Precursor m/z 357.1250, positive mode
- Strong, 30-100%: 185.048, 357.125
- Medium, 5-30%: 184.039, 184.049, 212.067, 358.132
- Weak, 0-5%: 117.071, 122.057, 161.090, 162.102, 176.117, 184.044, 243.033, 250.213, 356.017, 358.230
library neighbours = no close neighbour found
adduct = [M+Na]+
candidate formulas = C17H22N2O3S (+2.0 ppm), C13H21F2N4O2P (-3.7 ppm), C14H20F2N2O5 (+5.2 ppm); 62 CHNOPSFCl formulas within 10 ppm
formula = C17H22N2O3S
fragments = 243.033 C11H10NNaO2S+, 185.048 C6H12NNaO2S+, 122.057 C5H9NNaO+
smiles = Cc1ccc(-c2nc(CS(=O)CC(=O)NCC(C)C)co2)cc1
instrument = Bruker timsTOF Pro 2
collision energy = stepped 20/40/60 eV
ccs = 263.7
